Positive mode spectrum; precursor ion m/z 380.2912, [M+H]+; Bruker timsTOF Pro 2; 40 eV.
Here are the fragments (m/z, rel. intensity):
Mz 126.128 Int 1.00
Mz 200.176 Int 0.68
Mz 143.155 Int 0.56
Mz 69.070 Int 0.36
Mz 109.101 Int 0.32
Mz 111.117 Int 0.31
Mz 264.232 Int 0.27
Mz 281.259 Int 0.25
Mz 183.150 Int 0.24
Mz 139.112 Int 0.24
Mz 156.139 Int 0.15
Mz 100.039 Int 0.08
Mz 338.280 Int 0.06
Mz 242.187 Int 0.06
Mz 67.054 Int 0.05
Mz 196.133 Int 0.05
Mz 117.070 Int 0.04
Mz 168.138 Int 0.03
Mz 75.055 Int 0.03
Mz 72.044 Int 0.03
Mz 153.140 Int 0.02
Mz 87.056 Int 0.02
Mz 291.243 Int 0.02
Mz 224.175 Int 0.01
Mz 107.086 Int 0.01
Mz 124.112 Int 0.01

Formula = C21H37N3O3
Smiles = CC(=O)NCC(=O)NCC1CCC(CNC(=O)C2CC(C(C)(C)C)C2)CC1
